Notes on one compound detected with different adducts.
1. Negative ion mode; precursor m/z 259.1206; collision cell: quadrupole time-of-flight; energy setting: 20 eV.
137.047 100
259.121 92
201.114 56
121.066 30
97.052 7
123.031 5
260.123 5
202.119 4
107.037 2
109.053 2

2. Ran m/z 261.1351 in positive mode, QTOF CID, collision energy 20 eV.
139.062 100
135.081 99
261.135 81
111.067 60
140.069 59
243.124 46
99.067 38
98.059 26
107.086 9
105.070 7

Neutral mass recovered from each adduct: 260.1279 from 259.1206 as [M-H]-; 260.1278 from 261.1351 as [M+H]+.
{"formula": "C13H16N4O2", "fragments": "from the [M-H]- precursor, 201.114 C11H13N4-; 137.047 C5H5N4O-; 123.031 C4H3N4O-; 121.066 C8H9O-; 97.052 C3H5N4-", "smiles": "CCc1ccc(OCC(=O)Nc2n[nH]c(C)n2)cc1"}
